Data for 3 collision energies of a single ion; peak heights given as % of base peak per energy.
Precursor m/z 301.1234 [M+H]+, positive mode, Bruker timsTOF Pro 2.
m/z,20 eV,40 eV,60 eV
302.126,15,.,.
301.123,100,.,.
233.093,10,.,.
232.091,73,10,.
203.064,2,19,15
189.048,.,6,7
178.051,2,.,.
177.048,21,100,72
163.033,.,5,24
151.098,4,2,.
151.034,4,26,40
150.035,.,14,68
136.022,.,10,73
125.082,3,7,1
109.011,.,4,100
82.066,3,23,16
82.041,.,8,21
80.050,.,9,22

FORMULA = C14H16N6S
SMILES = c1ccc2sc(N3CCN(Cc4nc[nH]n4)CC3)nc2c1
